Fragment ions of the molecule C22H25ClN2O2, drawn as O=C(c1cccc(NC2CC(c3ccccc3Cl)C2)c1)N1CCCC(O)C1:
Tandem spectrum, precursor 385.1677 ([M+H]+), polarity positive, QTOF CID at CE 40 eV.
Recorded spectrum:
strong (>30%): 118.066 [C8H8N+] 284.084 [C17H15ClNO+]
medium (5-30%): 91.055 [C7H7+] 117.058 [C8H7N+] 146.061 [C9H8NO+] 214.043 220.113 [C16H14N+] 221.120 [C16H15N+] 256.090 [C16H15ClN+]
weak (<5%): 139.032 [C8H8Cl+]
